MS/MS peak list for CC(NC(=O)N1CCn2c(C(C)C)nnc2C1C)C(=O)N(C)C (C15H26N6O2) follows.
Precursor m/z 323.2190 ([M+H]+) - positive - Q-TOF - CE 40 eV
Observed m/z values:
70.0295 (29, C3H4NO+), 70.0658 (39, C4H8N+), 72.0451 (39, C3H6NO+), 72.0815 (44, C4H10N+), 96.0815 (53), 100.0763 (39, C5H10NO+), 112.0876 (33, C5H10N3+), 113.0715 (33, C5H9N2O+), 115.0873 (27, C5H11N2O+), 123.0795 (35), 138.0669 (60, C6H8N3O+), 138.1031 (672, C7H12N3+), 139.0883 (467, C7H11N2O+), 143.0819 (113, C6H11N2O2+), 165.0776 (134, C7H9N4O+), 165.1146 (27, C8H13N4+), 179.1297 (145, C9H15N4+), 181.1454 (286, C9H17N4+), 207.1245 (999, C10H15N4O+), 250.1670 (654, C12H20N5O+)
CCS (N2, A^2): 175.3
